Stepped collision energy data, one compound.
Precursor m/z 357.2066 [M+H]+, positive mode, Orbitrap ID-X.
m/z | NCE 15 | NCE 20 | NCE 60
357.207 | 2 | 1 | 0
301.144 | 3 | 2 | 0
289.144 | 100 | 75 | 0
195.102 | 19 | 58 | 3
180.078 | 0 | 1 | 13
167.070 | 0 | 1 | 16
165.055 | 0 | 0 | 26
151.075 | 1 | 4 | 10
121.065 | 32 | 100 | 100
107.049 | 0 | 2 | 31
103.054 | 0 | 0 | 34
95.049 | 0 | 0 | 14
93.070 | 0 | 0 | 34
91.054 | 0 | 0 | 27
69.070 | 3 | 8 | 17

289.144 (C17H21O4+) is most intense at low collision energy but is overtaken by 121.065 (C8H9O+) at high collision energy.
1. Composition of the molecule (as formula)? C22H28O4
2. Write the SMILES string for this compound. c1cc(OCC=C(C)C)ccc1CCc1cc(OC)c(OC)c(OC)c1
